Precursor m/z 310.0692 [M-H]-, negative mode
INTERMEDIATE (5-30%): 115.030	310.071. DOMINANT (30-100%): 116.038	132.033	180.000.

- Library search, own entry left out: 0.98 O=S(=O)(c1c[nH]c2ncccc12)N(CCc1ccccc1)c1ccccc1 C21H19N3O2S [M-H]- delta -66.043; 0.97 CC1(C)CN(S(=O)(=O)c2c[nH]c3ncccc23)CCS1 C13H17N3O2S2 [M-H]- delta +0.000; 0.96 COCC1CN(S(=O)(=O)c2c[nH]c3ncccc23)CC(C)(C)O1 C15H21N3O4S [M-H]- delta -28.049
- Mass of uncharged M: 311.0762
- Candidate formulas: C13H17N3O2S2 (+0.8 ppm), C15H12F3NO3 (-1.5 ppm), C11H22NO3PS2 (-4.5 ppm), C13H11F6NO (+6.4 ppm); 62 CHNOPSFCl formulas within 10 ppm
- State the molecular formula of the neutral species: C13H17N3O2S2
- Note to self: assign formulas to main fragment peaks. 180.000 C7H4N2O2S-; 116.038 C7H4N2-; 115.030 C7H3N2-
- What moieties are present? sulfonamide; thioether; pyridine
- Title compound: 2,3-dimethyl-4-{1H-pyrrolo[2,3-b]pyridine-3-sulfonyl}thiomorpholine
- Canonical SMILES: CC1SCCN(S(=O)(=O)c2c[nH]c3ncccc23)C1C
- Instrument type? Bruker timsTOF Pro 2
- Which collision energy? 40 eV
- Collision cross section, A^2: 165.4
